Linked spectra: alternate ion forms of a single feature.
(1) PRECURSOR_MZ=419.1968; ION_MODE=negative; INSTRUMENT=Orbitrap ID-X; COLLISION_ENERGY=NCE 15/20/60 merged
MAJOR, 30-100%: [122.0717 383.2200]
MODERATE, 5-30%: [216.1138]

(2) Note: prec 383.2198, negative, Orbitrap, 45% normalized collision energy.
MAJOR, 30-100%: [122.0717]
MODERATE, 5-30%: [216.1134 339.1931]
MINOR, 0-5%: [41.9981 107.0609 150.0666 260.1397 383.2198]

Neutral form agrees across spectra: 384.2274 from 419.1968 as [M+Cl]-; 384.2271 from 383.2198 as [M-H]-.
FORMULA	C20H28N6O2
FRAGMENTS	from the [M-H]- precursor, 339.1931 C18H23N6O-, 260.1397 C14H18N3O2-, 216.1134 C12H14N3O-, 122.0717 C6H8N3-
SMILES	CC1Cc2c(C(=O)N3CCC(n4nnc5c4CCCC5)CC3)n[nH]c2C(C)O1
